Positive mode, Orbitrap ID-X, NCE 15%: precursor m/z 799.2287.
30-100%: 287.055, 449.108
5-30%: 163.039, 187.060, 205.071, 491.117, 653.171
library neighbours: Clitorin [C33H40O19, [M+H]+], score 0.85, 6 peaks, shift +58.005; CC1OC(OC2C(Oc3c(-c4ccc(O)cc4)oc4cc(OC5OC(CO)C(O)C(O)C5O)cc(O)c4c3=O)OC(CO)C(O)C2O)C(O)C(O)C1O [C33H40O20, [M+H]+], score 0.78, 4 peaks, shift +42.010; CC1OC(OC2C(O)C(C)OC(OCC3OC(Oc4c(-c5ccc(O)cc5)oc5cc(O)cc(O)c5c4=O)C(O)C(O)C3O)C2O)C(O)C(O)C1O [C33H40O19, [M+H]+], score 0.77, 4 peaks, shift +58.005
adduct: [M+H]+
formula: C35H42O21
fragments: 653.171 C29H33O17+, 491.117 C23H23O12+, 449.108 C21H21O11+, 287.055 C15H11O6+, 205.071 C8H13O6+, 187.060 C8H11O5+
neutral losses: C6H10O4 (an anhydro-deoxyhexose) to 653.171
class: Flavonoid glycosides
smiles: CC(=O)OCC1OC(Oc2c(-c3ccc(O)cc3)oc3cc(OC4OC(CO)C(O)C(O)C4O)cc(O)c3c2=O)C(OC2OC(C)C(O)C(O)C2O)C(O)C1O
